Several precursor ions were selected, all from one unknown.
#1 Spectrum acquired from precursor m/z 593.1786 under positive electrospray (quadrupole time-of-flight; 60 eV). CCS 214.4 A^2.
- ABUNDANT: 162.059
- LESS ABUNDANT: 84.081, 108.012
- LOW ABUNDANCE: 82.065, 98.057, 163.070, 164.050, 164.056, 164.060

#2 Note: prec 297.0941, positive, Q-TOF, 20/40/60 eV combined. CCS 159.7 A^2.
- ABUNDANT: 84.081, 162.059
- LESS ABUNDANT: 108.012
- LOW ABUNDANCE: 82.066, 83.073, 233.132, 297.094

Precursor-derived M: 296.0857 from 593.1786 as [2M+H]+; 296.0868 from 297.0941 as [M+H]+.
1. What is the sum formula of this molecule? C10H20N2O4S2
2. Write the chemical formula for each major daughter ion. from the [2M+H]+ precursor, 162.059 C6H12NO2S+, 108.012 C2H6NO2S+, 84.081 C5H10N+
3. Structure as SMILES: N(C1CCCN(S(C)(=O)=O)C1)S(=O)(=O)C1(C)CC1
